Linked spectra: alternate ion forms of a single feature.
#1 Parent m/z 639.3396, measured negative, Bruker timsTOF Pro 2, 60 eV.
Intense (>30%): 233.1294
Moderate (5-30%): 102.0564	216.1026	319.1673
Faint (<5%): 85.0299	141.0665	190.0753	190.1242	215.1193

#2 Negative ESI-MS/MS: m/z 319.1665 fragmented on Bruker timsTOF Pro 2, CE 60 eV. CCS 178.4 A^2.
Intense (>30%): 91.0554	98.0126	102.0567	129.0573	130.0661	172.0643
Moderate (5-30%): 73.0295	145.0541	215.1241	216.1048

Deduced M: 320.1734 from 639.3396 as [2M-H]-, 320.1738 from 319.1665 as [M-H]-.
Formula: C17H24N2O4
Fragments: from the [M-H]- precursor, 172.0643 C10H8N2O-; 130.0661 C9H8N-; 129.0573 C6H9O3-; 102.0567 C4H8NO2-; 91.0554 C7H7-
Smiles: Cc1cccc(C(=O)NC(C(=O)NCC(C)C(=O)O)C(C)C)c1
